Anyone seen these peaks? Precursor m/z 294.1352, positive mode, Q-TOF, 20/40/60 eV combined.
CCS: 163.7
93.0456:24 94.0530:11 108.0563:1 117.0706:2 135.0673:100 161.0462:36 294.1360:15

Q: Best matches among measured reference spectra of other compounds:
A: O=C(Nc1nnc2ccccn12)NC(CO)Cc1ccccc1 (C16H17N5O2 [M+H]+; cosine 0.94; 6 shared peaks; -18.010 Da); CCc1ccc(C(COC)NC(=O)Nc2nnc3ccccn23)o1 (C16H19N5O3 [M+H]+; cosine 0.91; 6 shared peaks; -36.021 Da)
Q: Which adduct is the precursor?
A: [M+H]+
Q: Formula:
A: C16H15N5O
Q: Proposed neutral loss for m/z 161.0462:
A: C9H11N
Q: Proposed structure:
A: n1nc(NC(=O)NC2Cc3ccccc3C2)n2ccccc12
